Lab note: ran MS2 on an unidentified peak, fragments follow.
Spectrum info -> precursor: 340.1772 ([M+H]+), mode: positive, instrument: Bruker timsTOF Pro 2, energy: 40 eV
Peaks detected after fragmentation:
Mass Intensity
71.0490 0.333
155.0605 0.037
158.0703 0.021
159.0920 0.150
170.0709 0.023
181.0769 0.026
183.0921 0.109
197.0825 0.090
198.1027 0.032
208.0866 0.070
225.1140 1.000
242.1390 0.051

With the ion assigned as [M+H]+, the free molecule has mass 340.1772 - 1.0073 = 339.1699.
Neutral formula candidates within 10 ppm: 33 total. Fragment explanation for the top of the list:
C9H23FN9O2P +0.8 ppm, 96%
C18H21N5O2 +1.2 ppm, 96%
C10H25N7O4S +3.1 ppm, 90%
C15H31ClNO3P -9.1 ppm, 77%
Equal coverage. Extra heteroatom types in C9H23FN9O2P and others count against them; C18H21N5O2 stands (+1.2 ppm, RDBE 11).
Main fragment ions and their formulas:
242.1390 C13H16N5+, loss of C5H6O2
225.1140 C13H13N4+, loss of C5H9NO2
208.0866 C13H10N3+, loss of C5H12N2O2
198.1027 C12H12N3+, loss of C6H10N2O2
197.0825 C11H9N4+, loss of C7H13NO2
183.0921 C12H11N2+, loss of C6H11N3O2
155.0605 C10H7N2+, loss of C8H15N3O2
71.0490 C4H7O+, loss of C14H15N5O
Result: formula C18H21N5O2, SMILES N#Cc1c(CCCNC(=O)C2CCCO2)nn(-c2ccccc2)c1N
